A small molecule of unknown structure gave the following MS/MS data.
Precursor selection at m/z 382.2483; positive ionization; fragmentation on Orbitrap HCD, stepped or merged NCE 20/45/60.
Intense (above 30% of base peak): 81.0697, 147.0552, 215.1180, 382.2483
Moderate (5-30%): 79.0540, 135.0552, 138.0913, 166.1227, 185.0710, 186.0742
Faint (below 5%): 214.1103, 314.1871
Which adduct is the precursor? [M+H]+. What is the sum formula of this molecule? C23H31N3O2. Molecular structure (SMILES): CC1(C2CC2)CCN(C(=O)C(=O)Nc2ccc(N3CC4CCC3C4)cc2)CC1.
